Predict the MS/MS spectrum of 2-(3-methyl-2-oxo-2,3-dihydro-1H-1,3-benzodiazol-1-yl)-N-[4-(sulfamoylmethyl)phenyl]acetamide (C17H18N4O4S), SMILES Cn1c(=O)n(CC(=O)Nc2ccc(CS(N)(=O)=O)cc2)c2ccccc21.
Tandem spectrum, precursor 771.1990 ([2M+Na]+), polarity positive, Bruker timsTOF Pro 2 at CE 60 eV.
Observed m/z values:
peak_mz | 106.064 | 106.067 | 161.071 | 163.075 | 189.068 | 190.067 | 316.105
relative abundance | 56 | 82 | 755 | 43 | 707 | 66 | 999
Ion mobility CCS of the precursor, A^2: 262.5
